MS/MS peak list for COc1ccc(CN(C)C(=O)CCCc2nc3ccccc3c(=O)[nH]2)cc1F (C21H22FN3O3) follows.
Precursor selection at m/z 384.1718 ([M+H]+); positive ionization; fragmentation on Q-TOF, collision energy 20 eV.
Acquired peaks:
{139.056, 100} = C8H8FO+;{170.098, 5} = C9H13FNO+;{215.082, 31};{384.173, 90} = C21H23FN3O3+
Ion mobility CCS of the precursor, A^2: 190.4
